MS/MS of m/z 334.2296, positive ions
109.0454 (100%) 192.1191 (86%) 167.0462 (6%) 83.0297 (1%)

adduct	[M+H]+
neutral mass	333.2216
candidate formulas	C21H32ClN (0.0 ppm), C19H28FN3O (+2.0 ppm), C17H33FNO2P (-2.9 ppm), C19H31N3S (-4.6 ppm), C14H28F5N3 (+6.0 ppm); 13 CHNOPSFCl formulas within 10 ppm
formula	C19H28FN3O
diagnostic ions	109.0454 = fluorobenzyl
smiles	CNCC1CCN(C(=O)C2CCCCN2Cc2ccc(F)cc2)C1
instrument	Bruker timsTOF Pro 2
collision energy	40 eV
ccs	182.9
